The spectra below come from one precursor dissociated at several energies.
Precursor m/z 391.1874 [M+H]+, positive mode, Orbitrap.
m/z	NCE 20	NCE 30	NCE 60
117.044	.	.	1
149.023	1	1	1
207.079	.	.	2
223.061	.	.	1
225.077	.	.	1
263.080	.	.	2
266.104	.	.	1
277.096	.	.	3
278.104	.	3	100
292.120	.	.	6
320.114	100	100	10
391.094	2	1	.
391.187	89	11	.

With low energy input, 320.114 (C17H14N5O2+) is the prominent product ion; with high energy input, 278.104 (C15H12N5O+) is.
Which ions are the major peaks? 320.114 C17H14N5O2+, 278.104 C15H12N5O+. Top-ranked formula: C21H22N6O2. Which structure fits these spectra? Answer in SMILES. c1cc(OC)ccc1-c1cc2c3nnc(CCC(=O)N4CCCC4)n3ccn2n1. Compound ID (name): 3-[9-(4-METHOXYPHENYL)PYRAZOLO[1,5-A][1,2,4]TRIAZOLO[3,4-C]PYRAZIN-3-YL]-1-(1-PYRROLIDINYL)-1-PROPANONE.
